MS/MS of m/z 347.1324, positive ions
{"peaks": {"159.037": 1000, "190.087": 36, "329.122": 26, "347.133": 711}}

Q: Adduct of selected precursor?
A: [M+H]+
Q: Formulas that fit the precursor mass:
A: C14H17F3N4O3 (-0.4 ppm), C17H16F2N4O2 (+2.9 ppm), C15H26Cl2F2O2 (-7.7 ppm), C12H25ClFN2O4P (+7.7 ppm); 78 CHNOPSFCl formulas within 10 ppm
Q: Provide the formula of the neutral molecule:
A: C17H16F2N4O2
Q: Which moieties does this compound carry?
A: benzene ring; pyrazole
Q: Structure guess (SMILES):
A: Cn1nc(-c2nc(-c3cccc4c3OC(C)(C)C4)no2)cc1C(F)F
Q: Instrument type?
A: Bruker timsTOF Pro 2
Q: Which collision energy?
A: 20 eV
Q: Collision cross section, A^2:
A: 178.0
